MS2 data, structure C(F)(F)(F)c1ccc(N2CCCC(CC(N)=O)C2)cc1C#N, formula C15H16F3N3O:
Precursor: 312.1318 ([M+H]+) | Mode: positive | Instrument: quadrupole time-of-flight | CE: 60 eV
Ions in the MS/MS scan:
152.0311	100	C8H4F2N+
179.0439	39
159.0361	33
170.0218	30	C8H3F3N+
125.0202	19	C7H3F2+
197.0329	17	C9H4F3N2+
211.0635	13
192.0688	13
